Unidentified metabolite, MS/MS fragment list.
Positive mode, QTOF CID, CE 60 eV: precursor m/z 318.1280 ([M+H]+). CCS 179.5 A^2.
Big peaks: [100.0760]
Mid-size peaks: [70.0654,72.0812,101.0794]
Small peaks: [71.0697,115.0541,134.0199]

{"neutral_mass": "317.1198", "fragments": "100.0760 C5H10NO+, 72.0812 C4H10N+, 70.0654 C4H8N+", "formula": "C16H19N3O2S", "rdbe": "9", "groups": "amide; tertiary amine; benzene ring; morpholine; thiazole", "smiles": "Cc1nc(NC(=O)CN2CCOCC2)sc1-c1ccccc1"}
